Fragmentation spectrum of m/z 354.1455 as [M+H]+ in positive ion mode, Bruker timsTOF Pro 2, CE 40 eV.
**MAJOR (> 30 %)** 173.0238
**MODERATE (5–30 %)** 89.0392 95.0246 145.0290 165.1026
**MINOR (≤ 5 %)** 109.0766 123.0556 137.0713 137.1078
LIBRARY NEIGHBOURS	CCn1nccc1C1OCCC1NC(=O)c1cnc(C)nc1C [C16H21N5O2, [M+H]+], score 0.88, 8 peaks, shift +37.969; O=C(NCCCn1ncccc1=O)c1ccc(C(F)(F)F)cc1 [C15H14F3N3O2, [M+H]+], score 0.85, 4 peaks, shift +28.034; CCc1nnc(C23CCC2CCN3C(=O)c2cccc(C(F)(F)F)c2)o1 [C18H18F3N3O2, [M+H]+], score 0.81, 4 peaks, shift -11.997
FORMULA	C19H19N3O4
FRAGMENTS	173.0238 C10H5O3+; 165.1026 C9H13N2O+; 145.0290 C9H5O2+; 137.0713 C7H9N2O+; 109.0766 C6H9N2+; 95.0246 C4H3N2O+
SMILES	CCn1nccc1C1OCCC1NC(=O)c1coc(=O)c2ccccc12
